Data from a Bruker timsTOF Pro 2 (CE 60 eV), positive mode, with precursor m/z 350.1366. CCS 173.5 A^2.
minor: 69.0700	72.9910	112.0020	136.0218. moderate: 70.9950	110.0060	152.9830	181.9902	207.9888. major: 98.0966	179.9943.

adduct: [M+H]+
formula: C17H23N3OS2
name: 1-{4-[(dimethylamino)methyl]piperidin-1-yl}-2-[2-(thiophen-2-yl)-1,3-thiazol-4-yl]ethan-1-one
smiles: CN(C)CC1CCN(C(=O)Cc2csc(-c3cccs3)n2)CC1
